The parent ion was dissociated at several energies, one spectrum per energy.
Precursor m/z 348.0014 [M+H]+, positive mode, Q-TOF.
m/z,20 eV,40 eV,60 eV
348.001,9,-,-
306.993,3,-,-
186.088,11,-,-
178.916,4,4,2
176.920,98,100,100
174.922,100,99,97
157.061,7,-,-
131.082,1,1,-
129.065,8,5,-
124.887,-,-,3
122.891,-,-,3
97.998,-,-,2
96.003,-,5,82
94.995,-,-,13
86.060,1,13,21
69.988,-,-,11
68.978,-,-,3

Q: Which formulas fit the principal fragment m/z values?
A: 186.088 C7H12N3O3+; 174.922 C5H4BrS+; 96.003 C5H4S+; 94.995 C5H3S+; 86.060 C4H8NO+
Q: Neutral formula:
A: C11H14BrN3O3S
Q: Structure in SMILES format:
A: NC(=O)C1CN(C(=O)NCc2cc(Br)cs2)CCO1
Q: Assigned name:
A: N4-[(4-bromothiophen-2-yl)methyl]morpholine-2,4-dicarboxamide
